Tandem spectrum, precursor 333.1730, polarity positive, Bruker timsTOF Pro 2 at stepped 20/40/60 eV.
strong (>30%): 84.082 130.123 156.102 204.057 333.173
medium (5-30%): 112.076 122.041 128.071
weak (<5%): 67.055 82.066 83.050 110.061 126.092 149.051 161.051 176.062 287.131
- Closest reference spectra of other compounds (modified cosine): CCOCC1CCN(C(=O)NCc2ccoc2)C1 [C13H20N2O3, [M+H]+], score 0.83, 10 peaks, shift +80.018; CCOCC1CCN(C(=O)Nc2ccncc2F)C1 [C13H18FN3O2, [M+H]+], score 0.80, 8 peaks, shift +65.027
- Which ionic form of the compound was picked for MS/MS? [M+H]+
- Neutral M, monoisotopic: 332.1649
- Anyone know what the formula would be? C17H21FN4O2
- What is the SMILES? CCOCC1CCN(C(=O)Nc2cnn(-c3ccccc3F)c2)C1
